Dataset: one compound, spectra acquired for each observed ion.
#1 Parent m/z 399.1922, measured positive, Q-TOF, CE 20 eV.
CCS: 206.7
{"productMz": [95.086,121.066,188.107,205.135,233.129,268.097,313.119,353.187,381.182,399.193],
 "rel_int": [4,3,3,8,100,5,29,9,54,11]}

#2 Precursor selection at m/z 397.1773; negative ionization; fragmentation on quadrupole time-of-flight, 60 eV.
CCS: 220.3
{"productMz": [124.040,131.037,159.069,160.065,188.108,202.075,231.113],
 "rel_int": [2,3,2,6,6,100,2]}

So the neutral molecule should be 398.1849 from 399.1922 as [M+H]+, 398.1846 from 397.1773 as [M-H]-.
FORMULA	C22H26N2O5
FRAGMENTS	from the [M+H]+ precursor, 381.182 C22H25N2O4+, 353.187 C21H25N2O3+, 313.119 C17H17N2O4+, 233.129 C13H17N2O2+, 205.135 C12H17N2O+
SMILES	CCC1(c2ccc(NC(=O)C3(C(=O)O)CC4(CCC4)C3)cc2)CCC(=O)NC1=O
